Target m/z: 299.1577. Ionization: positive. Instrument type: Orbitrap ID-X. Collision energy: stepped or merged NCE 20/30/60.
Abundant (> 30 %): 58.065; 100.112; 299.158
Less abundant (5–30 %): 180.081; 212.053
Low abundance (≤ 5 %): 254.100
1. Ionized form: [M+H]+
2. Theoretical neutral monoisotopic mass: 298.1504
3. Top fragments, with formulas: 212.053 C13H10NS+; 180.081 C13H10N+; 100.112 C6H14N+; 58.065 C3H8N+
4. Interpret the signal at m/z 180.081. C13H10N+
5. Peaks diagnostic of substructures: 58.065 = dimethyliminium
6. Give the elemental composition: C18H22N2S
7. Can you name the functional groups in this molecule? tertiary amine; aniline nitrogen; benzene ring
8. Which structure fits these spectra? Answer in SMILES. c1ccc2c(c1)Sc1ccccc1N2CC(C)CN(C)C
9. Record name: trimeprazine
